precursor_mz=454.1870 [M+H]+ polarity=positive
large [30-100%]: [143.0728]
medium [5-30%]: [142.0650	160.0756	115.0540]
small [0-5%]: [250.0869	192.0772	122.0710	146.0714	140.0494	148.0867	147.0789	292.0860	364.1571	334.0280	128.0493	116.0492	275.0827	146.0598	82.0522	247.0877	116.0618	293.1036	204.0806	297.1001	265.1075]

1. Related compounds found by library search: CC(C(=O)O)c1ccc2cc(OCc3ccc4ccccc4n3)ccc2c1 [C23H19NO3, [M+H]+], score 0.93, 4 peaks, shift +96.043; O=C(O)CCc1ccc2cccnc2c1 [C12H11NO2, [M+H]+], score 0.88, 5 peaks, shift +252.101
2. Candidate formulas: C18H33ClN3O6P (+0.4 ppm), C17H35Cl2F2N3O2S (+0.5 ppm), C26H23N5O3 (-0.8 ppm), C22H27F3N3O2P (+0.9 ppm), C14H34F2N5O3PS2 (-2.5 ppm); 94 CHNOPSFCl formulas within 5 ppm
3. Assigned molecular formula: C26H23N5O3
4. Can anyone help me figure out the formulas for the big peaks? 160.0756 C10H10NO+; 143.0728 C10H9N+; 142.0650 C10H8N+
5. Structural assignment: COc1ccc(NC(=O)c2cc(C)nc3cc(C)nn23)cc1OCc1ccc2ccccc2n1
6. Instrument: Orbitrap ID-X
7. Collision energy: 60% (normalized)
